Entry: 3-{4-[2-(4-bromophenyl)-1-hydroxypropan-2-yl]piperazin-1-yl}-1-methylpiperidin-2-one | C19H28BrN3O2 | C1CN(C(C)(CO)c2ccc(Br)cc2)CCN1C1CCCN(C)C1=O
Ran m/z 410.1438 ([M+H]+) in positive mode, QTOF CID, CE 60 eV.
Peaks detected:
ProductMz|Relative intensity
84.081|1.000
86.097|0.034
91.055|0.144
110.086|0.034
134.072|0.037
139.123|0.383
155.119|0.050
198.161|0.180
